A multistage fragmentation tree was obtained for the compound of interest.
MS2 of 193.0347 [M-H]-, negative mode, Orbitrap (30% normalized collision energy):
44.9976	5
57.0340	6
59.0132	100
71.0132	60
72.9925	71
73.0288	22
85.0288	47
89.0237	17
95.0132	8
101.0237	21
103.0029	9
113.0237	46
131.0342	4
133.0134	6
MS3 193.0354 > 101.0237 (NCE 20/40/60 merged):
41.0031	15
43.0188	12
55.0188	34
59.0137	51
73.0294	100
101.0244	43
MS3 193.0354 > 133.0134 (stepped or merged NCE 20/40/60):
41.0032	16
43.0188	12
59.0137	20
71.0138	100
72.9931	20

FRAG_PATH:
C6H9O7- -(C2H4O4)-> C4H5O3-
C6H9O7- -(C2H4O2)-> C4H5O5-
- Elemental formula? C6H10O7
- What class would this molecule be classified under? Organooxygen compounds / Carbohydrates and carbohydrate conjugates
- 2D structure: C1(O)C(O)C(O)OC(C(=O)O)C1O
- Compound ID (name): D-GalA
